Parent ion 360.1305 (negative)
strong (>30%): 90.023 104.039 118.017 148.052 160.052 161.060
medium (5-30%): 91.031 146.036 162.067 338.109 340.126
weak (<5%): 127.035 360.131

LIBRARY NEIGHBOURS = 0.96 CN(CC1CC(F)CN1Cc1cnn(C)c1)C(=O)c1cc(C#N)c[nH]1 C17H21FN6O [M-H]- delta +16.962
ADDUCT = [M-H]-
CANDIDATE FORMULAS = C17H26ClFNO2P (+1.1 ppm), C17H20FN5OS (+1.4 ppm), C15H22F2N3O3P (+3.0 ppm), C17H15N9O (-6.0 ppm), C15H30Cl2FNOS (-8.7 ppm); 76 CHNOPSFCl formulas within 10 ppm
FORMULA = C17H20FN5OS
FRAGMENTS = 340.126 C17H18N5OS-; 161.060 C8H7N3O-; 160.052 C8H6N3O-; 148.052 C7H6N3O-; 91.031 C5H3N2-
RDBE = 10
SMILES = Cc1nc(CN2CC(F)CC2CN(C)C(=O)c2cc(C#N)c[nH]2)cs1
INSTRUMENT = Bruker timsTOF Pro 2
COLLISION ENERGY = 40 eV
CCS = 185.3
